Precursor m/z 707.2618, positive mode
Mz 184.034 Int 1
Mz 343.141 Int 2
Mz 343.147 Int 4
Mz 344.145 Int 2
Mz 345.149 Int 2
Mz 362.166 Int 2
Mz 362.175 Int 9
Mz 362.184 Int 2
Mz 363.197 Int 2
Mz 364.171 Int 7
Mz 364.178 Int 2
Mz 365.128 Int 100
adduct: [2M+Na]+
formula: C19H19FN2O3
instrument: Bruker timsTOF Pro 2
collision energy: stepped 20/40/60 eV
ccs: 258.0
